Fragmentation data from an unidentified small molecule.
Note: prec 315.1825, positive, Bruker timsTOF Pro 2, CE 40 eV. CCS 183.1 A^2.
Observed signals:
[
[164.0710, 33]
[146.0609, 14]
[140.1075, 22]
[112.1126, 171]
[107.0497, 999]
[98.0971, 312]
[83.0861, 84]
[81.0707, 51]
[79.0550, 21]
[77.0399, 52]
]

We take [M+H]+, so the intact neutral weighs 315.1825 - 1.0073 = 314.1752 Da.
Accurate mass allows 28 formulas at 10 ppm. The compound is C17H22N4O2 (+3.0 ppm, 9 rings plus double bonds).
So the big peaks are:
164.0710 C9H10NO2+, loss of C8H13N3
112.1126 C7H14N+, loss of C10H9N3O2
107.0497 C7H7O+, loss of C10H16N4O; hydroxybenzyl
98.0971 C6H12N+, loss of C11H11N3O2
83.0861 C6H11+, loss of C11H12N4O2
81.0707 C6H9+, loss of C11H14N4O2
77.0399 C6H5+, loss of C11H18N4O2; phenyl
Correct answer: O=C(Cn1ccnn1)N(Cc1ccc(O)cc1)C1CCCCC1 with formula C17H22N4O2
